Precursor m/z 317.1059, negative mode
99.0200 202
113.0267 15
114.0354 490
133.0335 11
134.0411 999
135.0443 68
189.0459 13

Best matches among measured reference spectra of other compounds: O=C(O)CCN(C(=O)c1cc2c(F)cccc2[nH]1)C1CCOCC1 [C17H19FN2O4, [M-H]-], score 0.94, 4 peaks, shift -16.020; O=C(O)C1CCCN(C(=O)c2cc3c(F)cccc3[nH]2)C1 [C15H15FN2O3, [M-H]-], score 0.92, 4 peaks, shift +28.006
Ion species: [M-H]-
Formulas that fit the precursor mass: C15H15FN4O3 (+1.1 ppm), C8H21ClFN6O2P (-1.4 ppm), C11H19F4N2O2P (+3.6 ppm), C10H24ClFN4S2 (+5.3 ppm), C11H21ClF2N2O4 (-8.2 ppm); 60 CHNOPSFCl formulas within 10 ppm
Best-fit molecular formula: C15H15FN4O3
Inferred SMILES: O=C(NCCCN1C(=O)CNC1=O)c1cc2c(F)cccc2[nH]1
Molecule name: N-[3-(2,5-dioxoimidazolidin-1-yl)propyl]-4-fluoro-1H-indole-2-carboxamide
Instrument: Bruker timsTOF Pro 2
Energy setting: 60 eV
Collision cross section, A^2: 169.6
